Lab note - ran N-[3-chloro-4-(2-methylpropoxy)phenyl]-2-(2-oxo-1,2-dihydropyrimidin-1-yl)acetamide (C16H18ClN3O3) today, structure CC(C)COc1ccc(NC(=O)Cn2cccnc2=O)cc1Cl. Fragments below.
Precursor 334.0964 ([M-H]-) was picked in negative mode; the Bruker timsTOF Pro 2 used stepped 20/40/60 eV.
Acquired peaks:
peak 81.0214 7;
peak 82.0296 9;
peak 95.0250 5 C4H3N2O-;
peak 109.0406 36 C5H5N2O-;
peak 132.0092 4 C7H2NO2-;
peak 167.9856 100 C7H3ClNO2-;
peak 277.0262 59 C12H8ClN3O3-;
peak 334.0965 81 C16H17ClN3O3-
CCS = 186.4
